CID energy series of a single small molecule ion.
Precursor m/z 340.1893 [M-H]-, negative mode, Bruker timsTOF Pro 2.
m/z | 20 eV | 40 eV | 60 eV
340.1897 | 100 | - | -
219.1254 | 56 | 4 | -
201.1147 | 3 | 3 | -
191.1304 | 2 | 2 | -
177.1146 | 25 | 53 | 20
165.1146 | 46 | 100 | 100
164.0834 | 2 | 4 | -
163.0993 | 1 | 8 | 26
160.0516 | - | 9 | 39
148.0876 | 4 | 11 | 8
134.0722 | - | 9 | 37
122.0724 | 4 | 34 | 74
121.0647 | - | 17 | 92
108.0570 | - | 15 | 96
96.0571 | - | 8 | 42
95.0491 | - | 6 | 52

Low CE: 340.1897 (C17H22N7O-) most intense. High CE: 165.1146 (C8H13N4-) most intense.
{"fragments": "219.1254 C11H15N4O-; 177.1146 C9H13N4-; 165.1146 C8H13N4-; 163.0993 C8H11N4-; 160.0516 C8H6N3O-; 148.0876 C8H10N3-; 134.0722 C7H8N3-; 122.0724 C6H8N3-", "formula": "C17H23N7O", "smiles": "Cc1nc(C2CCCCN2Cc2cc(-c3cnn(C)c3C)no2)n[nH]1"}
